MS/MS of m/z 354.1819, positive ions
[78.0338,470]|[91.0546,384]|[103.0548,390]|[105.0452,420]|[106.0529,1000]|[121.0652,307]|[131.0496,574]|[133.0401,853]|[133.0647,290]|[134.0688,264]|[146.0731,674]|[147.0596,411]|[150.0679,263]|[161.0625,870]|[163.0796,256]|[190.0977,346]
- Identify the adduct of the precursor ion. [M+H]+
- Neutral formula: C20H23N3O3
- Assign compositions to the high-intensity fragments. 146.0731 C8H8N3+; 133.0401 C7H5N2O+; 131.0496 C9H7O+; 106.0529 C6H6N2+; 105.0452 C6H5N2+; 103.0548 C8H7+; 91.0546 C7H7+; 78.0338 C5H4N+
- Diagnostic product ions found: 121.0652 = methoxybenzyl, 91.0546 = benzyl/tropylium
- Structure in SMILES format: COc1cc2c(cc1OC)CN(c1ccc(C(=O)NC3CC3)cn1)CC2
- Instrument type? Bruker timsTOF Pro 2
- CE: 60 eV
- Collision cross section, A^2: 197.2
